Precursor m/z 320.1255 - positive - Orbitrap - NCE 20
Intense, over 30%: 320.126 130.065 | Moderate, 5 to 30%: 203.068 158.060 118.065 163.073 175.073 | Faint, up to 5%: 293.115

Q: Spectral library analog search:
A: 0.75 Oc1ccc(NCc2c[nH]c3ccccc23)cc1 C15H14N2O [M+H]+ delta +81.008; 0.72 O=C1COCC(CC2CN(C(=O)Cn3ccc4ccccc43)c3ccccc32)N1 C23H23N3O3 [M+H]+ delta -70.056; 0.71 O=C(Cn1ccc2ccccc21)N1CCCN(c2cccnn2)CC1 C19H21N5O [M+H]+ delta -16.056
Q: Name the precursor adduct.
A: [M+H]+
Q: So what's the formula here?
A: C16H13N7O
Q: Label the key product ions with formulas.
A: 203.068 C8H7N6O+, 175.073 C7H7N6+, 163.073 C6H7N6+, 158.060 C10H8NO+, 130.065 C9H8N+, 118.065 C8H8N+
Q: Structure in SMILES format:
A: O=C(Cn1ccc2ccccc21)Nc1cc(-n2cncn2)ncn1
